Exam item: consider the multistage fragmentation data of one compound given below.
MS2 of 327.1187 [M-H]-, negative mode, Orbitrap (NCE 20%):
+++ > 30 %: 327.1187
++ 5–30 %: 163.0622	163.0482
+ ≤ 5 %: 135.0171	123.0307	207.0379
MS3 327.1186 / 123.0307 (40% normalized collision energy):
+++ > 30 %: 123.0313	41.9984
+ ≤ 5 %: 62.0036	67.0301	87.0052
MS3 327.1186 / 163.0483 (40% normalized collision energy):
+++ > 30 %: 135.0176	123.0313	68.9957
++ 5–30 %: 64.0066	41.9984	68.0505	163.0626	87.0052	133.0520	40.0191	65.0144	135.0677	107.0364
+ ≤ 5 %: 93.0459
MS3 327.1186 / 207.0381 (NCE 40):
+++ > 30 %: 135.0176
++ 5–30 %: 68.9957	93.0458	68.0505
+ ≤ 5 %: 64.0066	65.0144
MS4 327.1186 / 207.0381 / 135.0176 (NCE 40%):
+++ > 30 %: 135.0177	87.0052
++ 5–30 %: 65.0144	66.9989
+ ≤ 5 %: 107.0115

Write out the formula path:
C13H14F3N6O-, minus C9H11F3N2 gives C4H3N4O-
C13H14F3N6O-, minus C7H8N4O gives C6H6F3N2-
FORMULA	C13H15F3N6O
SMILES	CCn1cc(C(=O)Nc2nnc(C)n2C2CC2)c(C(F)(F)F)n1
